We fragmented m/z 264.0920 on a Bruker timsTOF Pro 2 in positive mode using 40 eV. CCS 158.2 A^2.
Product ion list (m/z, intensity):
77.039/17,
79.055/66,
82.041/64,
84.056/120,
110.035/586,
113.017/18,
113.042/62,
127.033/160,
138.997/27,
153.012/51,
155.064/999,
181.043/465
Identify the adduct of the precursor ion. [M+H]+. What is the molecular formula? C11H13N5OS. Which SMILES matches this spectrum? O=C(Nc1ccn[nH]1)Nc1nc2c(s1)CCCC2.
